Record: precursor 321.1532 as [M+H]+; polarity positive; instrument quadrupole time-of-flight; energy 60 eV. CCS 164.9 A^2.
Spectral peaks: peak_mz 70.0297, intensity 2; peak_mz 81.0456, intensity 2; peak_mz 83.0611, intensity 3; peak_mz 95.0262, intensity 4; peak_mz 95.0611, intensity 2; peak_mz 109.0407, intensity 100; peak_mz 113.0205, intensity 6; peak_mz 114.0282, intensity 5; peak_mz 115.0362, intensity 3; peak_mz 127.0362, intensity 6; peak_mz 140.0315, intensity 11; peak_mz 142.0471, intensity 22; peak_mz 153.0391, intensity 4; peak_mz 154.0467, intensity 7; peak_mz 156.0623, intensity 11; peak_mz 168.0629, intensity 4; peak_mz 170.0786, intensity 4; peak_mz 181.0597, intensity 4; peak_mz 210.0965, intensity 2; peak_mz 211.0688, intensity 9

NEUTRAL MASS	320.1449
FORMULA	C16H18F2N4O
RDBE	9
GROUPS	amide; aniline nitrogen; benzene ring; pyrazole; aryl fluoride
SMILES	Cn1nccc1C(=O)N1CCCN(c2ccc(F)c(F)c2)CC1
